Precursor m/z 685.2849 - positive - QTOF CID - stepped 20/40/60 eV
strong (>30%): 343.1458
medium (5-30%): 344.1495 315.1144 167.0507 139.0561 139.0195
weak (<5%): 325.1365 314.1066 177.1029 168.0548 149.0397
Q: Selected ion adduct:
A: [2M+H]+
Q: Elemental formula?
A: C19H19FN2O3
Q: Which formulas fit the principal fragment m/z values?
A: 343.1458 C19H20FN2O3+; 315.1144 C17H16FN2O3+; 167.0507 C9H8FO2+
Q: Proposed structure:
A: O(CC)c1c(F)cccc1C(=O)Nc1ccc2c(c1)CCCC(=O)N2
